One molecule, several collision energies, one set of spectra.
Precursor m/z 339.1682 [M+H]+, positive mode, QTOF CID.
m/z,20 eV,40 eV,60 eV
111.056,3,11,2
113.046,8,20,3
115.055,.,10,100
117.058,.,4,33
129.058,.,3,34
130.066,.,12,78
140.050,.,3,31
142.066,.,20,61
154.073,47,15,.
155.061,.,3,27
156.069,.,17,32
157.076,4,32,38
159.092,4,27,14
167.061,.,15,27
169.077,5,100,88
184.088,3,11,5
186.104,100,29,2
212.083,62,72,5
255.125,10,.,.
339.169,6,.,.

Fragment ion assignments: 212.083 C12H10N3O+, 186.104 C11H12N3+, 184.088 C11H10N3+, 169.077 C11H9N2+, 167.061 C11H7N2+, 159.092 C10H11N2+, 157.076 C10H9N2+, 156.069 C10H8N2+
Which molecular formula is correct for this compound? C16H18N8O
Assigned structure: CC(NC(=O)N1Cc2cnn(-c3ccccc3)c2C1)c1nnnn1C
